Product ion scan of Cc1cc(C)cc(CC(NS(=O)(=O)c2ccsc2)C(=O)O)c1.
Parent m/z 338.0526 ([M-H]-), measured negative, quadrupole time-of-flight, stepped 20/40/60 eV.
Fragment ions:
strong (>30%): 82.997 146.958 161.969 338.053
weak (<5%): 77.966 175.077 231.085 294.063
